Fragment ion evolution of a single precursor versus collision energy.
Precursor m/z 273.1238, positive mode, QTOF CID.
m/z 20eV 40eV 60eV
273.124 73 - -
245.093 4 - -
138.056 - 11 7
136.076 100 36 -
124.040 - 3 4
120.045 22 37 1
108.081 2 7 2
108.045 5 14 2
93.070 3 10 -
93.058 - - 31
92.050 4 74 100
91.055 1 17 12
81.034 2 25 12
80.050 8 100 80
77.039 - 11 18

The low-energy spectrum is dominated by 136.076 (C8H10NO+), the high-energy spectrum by 92.050 (C6H6N+).
ADDUCT	[M+H]+
FRAGMENTS	138.056 C7H8NO2+, 136.076 C8H10NO+, 120.045 C7H6NO+, 108.045 C6H6NO+, 93.058 C6H7N+, 92.050 C6H6N+, 80.050 C5H6N+, 77.039 C6H5+
FORMULA	C15H16N2O3
SMILES	CCOc1cccc(COC(=O)c2cncc(C)c2)n1
NAME	(6-ethoxypyridin-2-yl)methyl 5-methylpyridine-3-carboxylate
